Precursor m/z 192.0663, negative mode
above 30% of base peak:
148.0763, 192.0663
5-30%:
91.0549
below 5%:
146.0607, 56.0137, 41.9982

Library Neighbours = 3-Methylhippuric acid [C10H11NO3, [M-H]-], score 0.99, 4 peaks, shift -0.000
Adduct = [M-H]-
Candidate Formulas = C8H13F2NS (-0.5 ppm), C10H11NO3 (-1.6 ppm), C5H12ClN5O (+2.8 ppm)
Formula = C10H11NO3
Fragments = 148.0763 C9H10NO-; 146.0607 C9H8NO-; 91.0549 C7H7-
Groups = carboxylic acid; amide; benzene ring
Smiles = Cc1ccc(C(=O)NCC(=O)O)cc1
Name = 4-Methylhippuric acid
Instrument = Orbitrap ID-X, MSn scans merged into one pseudo-MS2
Collision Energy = stepped or merged NCE 20/30/40/60
